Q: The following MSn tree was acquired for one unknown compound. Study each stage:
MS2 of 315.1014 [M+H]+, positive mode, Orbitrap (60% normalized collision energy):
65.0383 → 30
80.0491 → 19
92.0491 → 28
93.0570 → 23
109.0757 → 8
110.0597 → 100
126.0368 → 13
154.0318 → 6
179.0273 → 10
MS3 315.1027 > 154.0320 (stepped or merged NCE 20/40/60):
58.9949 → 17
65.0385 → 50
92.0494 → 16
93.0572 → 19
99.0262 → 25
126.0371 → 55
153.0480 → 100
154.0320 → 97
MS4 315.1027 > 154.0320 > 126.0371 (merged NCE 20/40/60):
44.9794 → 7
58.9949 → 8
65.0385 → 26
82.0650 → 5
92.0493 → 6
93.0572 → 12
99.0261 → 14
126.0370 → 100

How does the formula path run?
C14H15N6OS+ -(C7H7N5)-> C7H8NOS+ -(CO)-> C6H8NS+
1. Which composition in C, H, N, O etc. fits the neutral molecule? C14H14N6OS
2. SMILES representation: Cc1sc(-n2cnnn2)c(C(=O)NCc2ccccn2)c1C
